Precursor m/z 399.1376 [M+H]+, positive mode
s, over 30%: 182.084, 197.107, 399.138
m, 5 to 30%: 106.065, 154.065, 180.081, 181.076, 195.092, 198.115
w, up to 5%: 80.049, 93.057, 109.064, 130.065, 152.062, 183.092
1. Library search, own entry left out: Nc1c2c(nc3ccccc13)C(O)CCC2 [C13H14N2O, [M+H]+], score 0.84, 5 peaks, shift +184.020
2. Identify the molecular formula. C21H22N2O4S
3. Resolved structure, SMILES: O(C)c1ccc(OC)c(S(=O)(=O)Nc2cccc(CCc3ccccn3)c2)c1
4. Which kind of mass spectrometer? Orbitrap ID-X, MSn scans merged into one pseudo-MS2
5. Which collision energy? merged NCE 20/40/45/60
